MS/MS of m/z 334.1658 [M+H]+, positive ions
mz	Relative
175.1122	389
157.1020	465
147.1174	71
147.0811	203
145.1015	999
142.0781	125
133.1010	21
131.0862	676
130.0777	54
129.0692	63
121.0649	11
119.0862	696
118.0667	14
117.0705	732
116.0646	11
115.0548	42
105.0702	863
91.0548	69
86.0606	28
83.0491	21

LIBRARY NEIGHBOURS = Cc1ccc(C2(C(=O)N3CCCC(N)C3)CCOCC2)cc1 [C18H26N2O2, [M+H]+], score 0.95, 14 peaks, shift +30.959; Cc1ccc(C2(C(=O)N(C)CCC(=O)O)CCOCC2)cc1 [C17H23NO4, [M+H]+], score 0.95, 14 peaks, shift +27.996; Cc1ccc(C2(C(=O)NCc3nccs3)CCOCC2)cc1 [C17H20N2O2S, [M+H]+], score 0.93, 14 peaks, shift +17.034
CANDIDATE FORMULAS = C13H26F3NO3S (-0.1 ppm), C15H24FNO6 (-0.7 ppm), C18H23NO5 (+2.7 ppm); 33 CHNOPSFCl formulas within 10 ppm
FORMULA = C18H23NO5
PRECURSOR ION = C18H24NO5+
SMILES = Cc1ccc(C2(C(=O)N3CCOC(C(=O)O)C3)CCOCC2)cc1
INSTRUMENT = Bruker timsTOF Pro 2
COLLISION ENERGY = 40 eV
CCS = 170.0
